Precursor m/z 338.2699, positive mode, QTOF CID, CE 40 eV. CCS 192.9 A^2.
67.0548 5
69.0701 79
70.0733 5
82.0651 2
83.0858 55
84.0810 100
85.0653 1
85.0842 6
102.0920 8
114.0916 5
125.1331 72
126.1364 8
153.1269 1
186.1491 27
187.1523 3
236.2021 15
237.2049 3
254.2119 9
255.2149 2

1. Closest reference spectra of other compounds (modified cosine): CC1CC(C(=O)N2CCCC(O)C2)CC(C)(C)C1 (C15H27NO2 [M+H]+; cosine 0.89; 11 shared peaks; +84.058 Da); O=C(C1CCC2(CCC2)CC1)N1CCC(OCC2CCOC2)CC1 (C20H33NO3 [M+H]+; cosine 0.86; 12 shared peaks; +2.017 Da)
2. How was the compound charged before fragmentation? [M+H]+
3. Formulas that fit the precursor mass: C13H35N7OS (+0.7 ppm), C20H35NO3 (+2.8 ppm), C18H37F2NS (+3.4 ppm), C15H36ClN5O (+5.3 ppm), C13H32FN7O2 (+7.3 ppm); 9 CHNOPSFCl formulas within 10 ppm
4. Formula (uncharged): C20H35NO3
5. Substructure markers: 84.0810 = tetrahydropyridinium (piperidine type)
6. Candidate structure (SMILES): CC1CC(C(=O)N2CCC(OC3CCOCC3)CC2)CC(C)(C)C1
7. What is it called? 4-(oxan-4-yloxy)-1-(3,3,5-trimethylcyclohexanecarbonyl)piperidine
